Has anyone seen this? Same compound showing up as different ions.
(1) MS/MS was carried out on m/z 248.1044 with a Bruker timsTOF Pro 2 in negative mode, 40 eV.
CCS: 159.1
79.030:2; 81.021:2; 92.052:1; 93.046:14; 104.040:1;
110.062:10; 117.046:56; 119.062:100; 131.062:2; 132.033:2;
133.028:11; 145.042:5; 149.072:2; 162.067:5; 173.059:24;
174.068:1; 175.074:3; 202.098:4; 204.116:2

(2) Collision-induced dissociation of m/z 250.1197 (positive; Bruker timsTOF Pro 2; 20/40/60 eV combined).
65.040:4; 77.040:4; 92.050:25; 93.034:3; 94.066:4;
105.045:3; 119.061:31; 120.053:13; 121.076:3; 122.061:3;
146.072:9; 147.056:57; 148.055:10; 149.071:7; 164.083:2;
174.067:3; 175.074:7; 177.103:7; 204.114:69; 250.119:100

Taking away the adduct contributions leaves 249.1117 from 248.1044 as [M-H]-, 249.1124 from 250.1197 as [M+H]+.
Q: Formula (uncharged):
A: C12H15N3O3
Q: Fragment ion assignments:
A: from the [M-H]- precursor, 162.067 C8H8N3O-; 145.042 C8H5N2O-; 119.062 C7H7N2-; 117.046 C7H5N2-; 93.046 C5H5N2-
Q: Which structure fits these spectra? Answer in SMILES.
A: CCC(NC(=O)c1cncnc1C1CC1)C(=O)O
